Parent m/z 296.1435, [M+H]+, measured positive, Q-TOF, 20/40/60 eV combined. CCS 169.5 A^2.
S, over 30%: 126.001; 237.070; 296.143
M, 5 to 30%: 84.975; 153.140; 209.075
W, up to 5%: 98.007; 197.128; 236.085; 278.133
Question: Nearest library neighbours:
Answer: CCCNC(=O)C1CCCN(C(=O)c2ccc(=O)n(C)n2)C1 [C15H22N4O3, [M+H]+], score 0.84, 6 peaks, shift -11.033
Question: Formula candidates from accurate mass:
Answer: C12H15F2N7 (+1.8 ppm), C14H21N3O2S (+2.6 ppm), C11H19F6NO (-2.9 ppm), C13H23ClFNO3 (+4.0 ppm); 22 CHNOPSFCl formulas within 10 ppm
Question: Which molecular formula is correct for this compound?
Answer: C14H21N3O2S
Question: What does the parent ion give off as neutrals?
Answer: H2O (water) to 278.133
Question: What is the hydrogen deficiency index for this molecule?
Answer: 6
Question: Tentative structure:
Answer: CCCNC(=O)C1CCCN(C(=O)c2csnc2C)C1
Question: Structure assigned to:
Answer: 1-(3-methyl-1,2-thiazole-4-carbonyl)-N-propylpiperidine-3-carboxamide
